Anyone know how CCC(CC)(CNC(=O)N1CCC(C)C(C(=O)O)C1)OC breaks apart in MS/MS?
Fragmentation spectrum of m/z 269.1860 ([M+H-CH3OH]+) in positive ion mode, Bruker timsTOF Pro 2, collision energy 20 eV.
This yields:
faint: 108.081 [C7H10N+] | moderate: 100.113 [C6H14N+], 142.086 [C7H12NO2+], 169.090, 169.097 [C8H13N2O2+], 170.081 [C8H12NO3+], 251.177 [C14H23N2O2+] | intense: 126.092 [C7H12NO+], 144.102 [C7H14NO2+], 269.187 [C14H25N2O3+]
Ion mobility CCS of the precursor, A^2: 160.2
